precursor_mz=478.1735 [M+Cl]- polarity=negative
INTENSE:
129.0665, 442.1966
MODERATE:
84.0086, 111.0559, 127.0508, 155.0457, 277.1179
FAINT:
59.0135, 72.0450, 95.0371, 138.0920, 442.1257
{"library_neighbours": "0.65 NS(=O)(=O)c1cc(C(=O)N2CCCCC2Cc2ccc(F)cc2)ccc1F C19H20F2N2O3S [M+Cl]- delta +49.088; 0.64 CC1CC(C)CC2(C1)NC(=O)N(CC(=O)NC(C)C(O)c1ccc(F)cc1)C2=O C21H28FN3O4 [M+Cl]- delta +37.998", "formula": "C23H29N3O6", "precursor_ion": "C23H29ClN3O6-", "groups": "carboxylic acid; amide; alcohol; benzene ring; pyrrolidine", "smiles": "Cc1cc(C(C(=O)N2CC(O)CC2C(=O)NC(CC(=O)O)c2ccccc2)C(C)C)on1", "name": "VHL Ligand 8", "instrument": "Orbitrap ID-X", "collision_energy": "NCE 15/20/60 merged"}
